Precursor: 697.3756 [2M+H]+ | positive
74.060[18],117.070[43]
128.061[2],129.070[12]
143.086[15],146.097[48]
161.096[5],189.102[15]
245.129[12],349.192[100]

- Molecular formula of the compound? C22H24N2O2
- Major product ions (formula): 349.192 C22H25N2O2+; 146.097 C10H12N+; 143.086 C11H11+; 117.070 C9H9+; 74.060 C3H8NO+
- Degree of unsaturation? 12
- Which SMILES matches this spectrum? O=C(NC1CCOC(c2ccccc2)C1)NC1C2Cc3ccccc3C21
- Which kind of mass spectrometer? Bruker timsTOF Pro 2
- Collision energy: stepped 20/40/60 eV
- CCS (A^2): 281.3
